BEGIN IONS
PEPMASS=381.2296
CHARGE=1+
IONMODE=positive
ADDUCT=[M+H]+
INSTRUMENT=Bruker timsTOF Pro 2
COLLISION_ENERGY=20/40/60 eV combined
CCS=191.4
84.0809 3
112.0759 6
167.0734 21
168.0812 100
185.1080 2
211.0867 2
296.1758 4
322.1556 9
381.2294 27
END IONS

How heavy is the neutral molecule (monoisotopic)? 380.2212
Peak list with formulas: 322.1556 C19H20N3O2+, 168.0812 C12H10N+, 167.0734 C12H9N+
What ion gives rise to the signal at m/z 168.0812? C12H10N+
Which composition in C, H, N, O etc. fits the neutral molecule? C22H28N4O2
IHD? 11
Which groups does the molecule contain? amide; urea; benzene ring; pyridine; piperidine
Which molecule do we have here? N4-[phenyl(pyridin-2-yl)methyl]-N1-(propan-2-yl)piperidine-1,4-dicarboxamide
Predicted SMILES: c1ccccc1C(NC(=O)C1CCN(C(=O)NC(C)C)CC1)c1ccccn1
